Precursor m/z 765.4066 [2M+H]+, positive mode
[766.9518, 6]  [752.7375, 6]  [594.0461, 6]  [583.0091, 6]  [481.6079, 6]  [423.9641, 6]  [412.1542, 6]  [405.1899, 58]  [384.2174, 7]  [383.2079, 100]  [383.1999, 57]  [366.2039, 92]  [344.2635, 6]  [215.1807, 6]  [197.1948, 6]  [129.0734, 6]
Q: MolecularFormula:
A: C21H26N4O3
Q: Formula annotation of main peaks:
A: 383.2079 C21H27N4O3+
Q: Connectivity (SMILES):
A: CC(C)c1ccnc(N2CCN(C(=O)CCc3ccccc3C(=O)O)CC2)n1
Q: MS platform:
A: Bruker timsTOF Pro 2
Q: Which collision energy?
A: 40 eV
Q: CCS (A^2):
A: 265.5
